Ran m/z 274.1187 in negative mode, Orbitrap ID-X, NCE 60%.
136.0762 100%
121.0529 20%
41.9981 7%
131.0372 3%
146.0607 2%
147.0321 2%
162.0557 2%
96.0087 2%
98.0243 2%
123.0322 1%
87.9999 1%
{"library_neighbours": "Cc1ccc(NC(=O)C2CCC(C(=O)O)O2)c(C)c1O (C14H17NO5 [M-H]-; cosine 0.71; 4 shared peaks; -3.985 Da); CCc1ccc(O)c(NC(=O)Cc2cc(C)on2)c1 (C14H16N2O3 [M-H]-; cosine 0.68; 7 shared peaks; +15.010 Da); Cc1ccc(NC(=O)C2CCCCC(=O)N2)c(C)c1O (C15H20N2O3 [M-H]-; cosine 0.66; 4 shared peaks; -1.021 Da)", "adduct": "[M-H]-", "candidate_formulas": "C8H18N7O2P (+0.1 ppm), C11H21ClF3NO (-1.5 ppm), C14H17N3O3 (-3.7 ppm); 9 CHNOPSFCl formulas within 5 ppm", "formula": "C14H17N3O3", "fragments": "136.0762 C8H10NO-; 121.0529 C7H7NO-; 41.9981 CNO-", "diagnostic_ions": "41.9981 = cyanate", "rdbe": "8", "smiles": "CCc1ccc(O)c(NC(=O)CCc2nc(C)no2)c1"}
